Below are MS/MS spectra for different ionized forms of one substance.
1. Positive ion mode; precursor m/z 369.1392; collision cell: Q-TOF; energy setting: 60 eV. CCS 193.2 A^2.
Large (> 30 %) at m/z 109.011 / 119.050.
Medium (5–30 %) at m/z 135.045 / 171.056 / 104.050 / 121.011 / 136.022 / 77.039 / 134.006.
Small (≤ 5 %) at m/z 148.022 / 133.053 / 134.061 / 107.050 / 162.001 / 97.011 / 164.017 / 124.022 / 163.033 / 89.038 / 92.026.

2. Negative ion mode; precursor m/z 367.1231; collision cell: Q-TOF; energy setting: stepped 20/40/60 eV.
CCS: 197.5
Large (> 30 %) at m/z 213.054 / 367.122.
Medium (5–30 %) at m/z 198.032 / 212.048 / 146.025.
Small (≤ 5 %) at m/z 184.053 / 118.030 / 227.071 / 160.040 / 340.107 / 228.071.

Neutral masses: 368.1319 from 369.1392 as [M+H]+, 368.1304 from 367.1231 as [M-H]-.
Q: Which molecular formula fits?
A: C19H20N4O2S
Q: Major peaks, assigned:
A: from the [M-H]- precursor, 213.054 C11H7N3O2-; 212.048 C11H6N3O2-; 198.032 C10H4N3O2-
Q: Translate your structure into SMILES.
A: COc1ccc(-c2nc(C#N)c(NCC(c3cccs3)N(C)C)o2)cc1
